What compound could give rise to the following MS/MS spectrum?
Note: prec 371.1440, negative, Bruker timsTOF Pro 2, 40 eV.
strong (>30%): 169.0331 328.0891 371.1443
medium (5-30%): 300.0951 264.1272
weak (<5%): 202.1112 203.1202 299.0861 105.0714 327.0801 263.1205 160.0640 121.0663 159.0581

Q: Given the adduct [M-H]-, what is the neutral mass? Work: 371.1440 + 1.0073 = 372.1513 Da.
Mass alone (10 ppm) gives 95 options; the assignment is C20H24N2O3S, error +1.4 ppm, RDBE 10.
Which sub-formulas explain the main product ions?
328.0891 C17H16N2O3S-, loss of C3H7
300.0951 C16H16N2O2S-, loss of C4H7O
203.1202 C12H15N2O-, loss of C8H8O2S
202.1112 C12H14N2O-, loss of C8H9O2S
169.0331 C8H9O2S-, loss of C12H14N2O
Structure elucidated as CCCN1C(=O)CCc2cc(NS(=O)(=O)c3ccc(C)c(C)c3)ccc21; its formula is C20H24N2O3S.
